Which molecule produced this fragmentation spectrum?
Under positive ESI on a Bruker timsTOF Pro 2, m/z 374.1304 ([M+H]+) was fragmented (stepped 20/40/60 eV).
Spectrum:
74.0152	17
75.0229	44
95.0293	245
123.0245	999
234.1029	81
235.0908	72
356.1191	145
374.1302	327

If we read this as [M+H]+, the neutral should be 374.1304 - 1.0073 = 373.1231 Da.
Mass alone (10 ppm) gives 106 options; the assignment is C22H16FN3O2, error +1.3 ppm, RDBE 16.
Given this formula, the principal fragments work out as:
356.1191 C22H15FN3O+, loss of water (H2O)
234.1029 C15H12N3+, loss of C7H5FO2
123.0245 C7H4FO+, loss of C15H13N3O
95.0293 C6H4F+, loss of C16H13N3O2
75.0229 C6H3+, loss of C16H14FN3O2
Structure: Cc1ccc(-c2nc3ccccc3nc2O)c(NC(=O)c2ccccc2F)c1 (C22H16FN3O2).
